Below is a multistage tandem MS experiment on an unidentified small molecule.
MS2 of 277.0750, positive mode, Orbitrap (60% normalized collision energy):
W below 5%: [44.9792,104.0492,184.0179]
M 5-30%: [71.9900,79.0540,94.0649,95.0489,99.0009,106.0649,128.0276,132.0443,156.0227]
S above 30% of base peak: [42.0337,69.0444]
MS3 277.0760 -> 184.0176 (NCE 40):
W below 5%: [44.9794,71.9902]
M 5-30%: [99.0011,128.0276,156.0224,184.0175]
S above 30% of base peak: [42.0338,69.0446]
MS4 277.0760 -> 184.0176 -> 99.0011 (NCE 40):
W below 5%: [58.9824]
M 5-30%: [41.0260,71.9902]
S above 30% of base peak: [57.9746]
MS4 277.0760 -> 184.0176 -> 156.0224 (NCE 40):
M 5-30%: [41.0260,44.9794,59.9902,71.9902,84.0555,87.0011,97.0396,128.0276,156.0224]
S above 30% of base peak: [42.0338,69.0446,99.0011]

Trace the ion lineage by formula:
C12H13N4O2S+ -(C6H7N)-> C6H6N3O2S+ -(CO)-> C5H6N3OS+
1. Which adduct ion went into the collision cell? [M+H]+
2. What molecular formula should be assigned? C12H12N4O2S
3. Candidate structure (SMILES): S(CC(=O)Nc1ccccc1)c1nc(=O)c(C)n[nH]1
